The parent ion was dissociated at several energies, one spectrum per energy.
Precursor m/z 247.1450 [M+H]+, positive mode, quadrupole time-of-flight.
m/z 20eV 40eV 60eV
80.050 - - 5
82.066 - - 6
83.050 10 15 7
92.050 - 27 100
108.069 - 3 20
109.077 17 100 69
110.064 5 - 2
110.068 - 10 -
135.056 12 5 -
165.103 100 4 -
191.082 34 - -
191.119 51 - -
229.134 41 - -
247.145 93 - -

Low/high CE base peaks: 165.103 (C9H13N2O+) / 92.050 (C6H6N+).
1. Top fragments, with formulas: 229.134 C14H17N2O+, 191.119 C11H15N2O+, 191.082 C10H11N2O2+, 165.103 C9H13N2O+, 135.056 C7H7N2O+, 109.077 C6H9N2+, 108.069 C6H8N2+, 92.050 C6H6N+
2. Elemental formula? C14H18N2O2
3. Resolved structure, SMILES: CCC(=O)Nc1cccc(NC(=O)C2CC2C)c1
4. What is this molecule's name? 2-methyl-N-(3-propanamidophenyl)cyclopropane-1-carboxamide
